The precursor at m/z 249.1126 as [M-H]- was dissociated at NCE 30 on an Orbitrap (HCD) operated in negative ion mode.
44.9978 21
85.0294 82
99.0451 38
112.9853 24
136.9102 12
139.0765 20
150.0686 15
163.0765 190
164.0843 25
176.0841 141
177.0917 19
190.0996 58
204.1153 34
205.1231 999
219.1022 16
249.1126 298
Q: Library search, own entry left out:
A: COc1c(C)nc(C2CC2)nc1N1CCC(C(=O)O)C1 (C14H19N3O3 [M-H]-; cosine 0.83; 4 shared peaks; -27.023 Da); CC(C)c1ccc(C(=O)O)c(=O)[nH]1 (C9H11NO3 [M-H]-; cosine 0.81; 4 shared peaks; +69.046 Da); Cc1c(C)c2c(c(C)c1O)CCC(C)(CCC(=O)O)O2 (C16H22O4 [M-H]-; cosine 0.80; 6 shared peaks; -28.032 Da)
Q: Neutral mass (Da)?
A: 250.1205
Q: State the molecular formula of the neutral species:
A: C14H18O4
Q: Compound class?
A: Benzopyrans / 1-benzopyrans
Q: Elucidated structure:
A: OC(=O)C1(C)CCc2c(C)c(O)c(C)c(C)c2O1
Q: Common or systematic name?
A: Trolox
